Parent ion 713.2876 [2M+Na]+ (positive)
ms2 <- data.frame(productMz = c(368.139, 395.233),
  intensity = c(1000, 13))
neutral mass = 345.1489
formula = C18H20FN3O3
precursor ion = C36H40F2N6NaO6+
instrument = Bruker timsTOF Pro 2
collision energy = 20/40/60 eV combined
ccs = 264.1
